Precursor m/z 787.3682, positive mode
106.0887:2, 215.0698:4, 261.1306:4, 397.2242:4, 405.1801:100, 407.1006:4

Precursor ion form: [2M+Na]+. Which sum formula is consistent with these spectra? C22H26N2O4. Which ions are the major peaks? 215.0698 C13H11O3+. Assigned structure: CCN(CC(=O)Nc1ccccc1OC)C(=O)C1CCCc2c(O)cccc21. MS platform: Bruker timsTOF Pro 2. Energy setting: 60 eV. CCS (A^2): 268.8.
